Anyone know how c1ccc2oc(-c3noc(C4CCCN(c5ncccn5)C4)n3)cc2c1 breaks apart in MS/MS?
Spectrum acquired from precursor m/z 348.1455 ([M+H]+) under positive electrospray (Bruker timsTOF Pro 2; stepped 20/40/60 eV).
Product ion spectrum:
ms2 <- data.frame(mz = c(162.104, 348.146, 134.072, 190.099, 108.056, 97.040, 122.072, 79.030, 172.088, 120.057, 96.056, 106.040),
  intensity = c(100, 70, 49, 40, 22, 6, 6, 5, 5, 3, 2, 2))
